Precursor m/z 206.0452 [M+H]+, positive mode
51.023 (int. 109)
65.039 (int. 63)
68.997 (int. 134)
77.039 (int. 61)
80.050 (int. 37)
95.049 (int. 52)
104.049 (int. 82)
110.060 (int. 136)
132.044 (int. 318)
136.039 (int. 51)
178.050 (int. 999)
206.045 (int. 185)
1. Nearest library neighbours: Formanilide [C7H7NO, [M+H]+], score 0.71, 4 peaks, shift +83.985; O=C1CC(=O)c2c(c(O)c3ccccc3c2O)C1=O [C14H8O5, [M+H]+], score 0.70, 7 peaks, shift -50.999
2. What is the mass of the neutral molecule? 205.0375
3. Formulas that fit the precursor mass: C10H7NO4 (+2.0 ppm), C5H10F3NO2S (-2.5 ppm), C8H9F2NOS (+3.1 ppm), C7H8FNO5 (-3.5 ppm)
4. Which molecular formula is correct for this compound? C10H7NO4
5. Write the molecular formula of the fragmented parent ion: C10H8NO4+
6. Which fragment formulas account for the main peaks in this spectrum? 178.050 C9H8NO3+, 132.044 C8H6NO+, 77.039 C6H5+
7. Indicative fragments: 77.039 = phenyl
8. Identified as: Xanthurenic acid
9. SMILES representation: O=C(O)c1cc(=O)c2cccc(O)c2[nH]1
10. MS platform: Orbitrap ID-X, MSn scans merged into one pseudo-MS2
11. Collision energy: NCE 20/30/40/60 merged
